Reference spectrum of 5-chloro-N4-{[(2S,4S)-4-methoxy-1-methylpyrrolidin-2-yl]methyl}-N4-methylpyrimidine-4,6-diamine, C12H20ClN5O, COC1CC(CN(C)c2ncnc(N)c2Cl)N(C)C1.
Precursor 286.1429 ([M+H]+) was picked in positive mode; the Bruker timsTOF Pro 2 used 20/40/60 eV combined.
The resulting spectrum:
# >30%
128.1075 [C7H14NO+] / 286.1434 [C12H21ClN5O+]
# 5-30%
80.0502 [C5H6N+] / 81.0572 [C5H7N+] / 94.0655 [C6H8N+] / 96.0810 [C6H10N+]
# <5%
68.0496 [C4H6N+] / 79.0541 [C6H7+] / 82.0647 [C5H8N+] / 84.0806 [C5H10N+] / 85.0648 [C5H9O+] / 100.0761 [C5H10NO+]
Collision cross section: 159.7
